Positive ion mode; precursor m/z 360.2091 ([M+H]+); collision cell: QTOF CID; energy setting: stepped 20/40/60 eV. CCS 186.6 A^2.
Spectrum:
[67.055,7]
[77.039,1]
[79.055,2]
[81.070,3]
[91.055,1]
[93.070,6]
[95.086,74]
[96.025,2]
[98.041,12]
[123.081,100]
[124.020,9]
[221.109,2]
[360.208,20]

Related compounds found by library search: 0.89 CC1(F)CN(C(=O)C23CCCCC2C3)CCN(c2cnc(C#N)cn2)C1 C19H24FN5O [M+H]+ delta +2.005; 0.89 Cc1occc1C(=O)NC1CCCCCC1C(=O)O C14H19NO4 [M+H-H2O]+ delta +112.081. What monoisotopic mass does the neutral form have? 359.2009. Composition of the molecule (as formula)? C20H26FN3O2. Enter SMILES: CC1CC(NC(=O)C23CCCCC2C3)CCN1C(=O)c1ccncc1F.
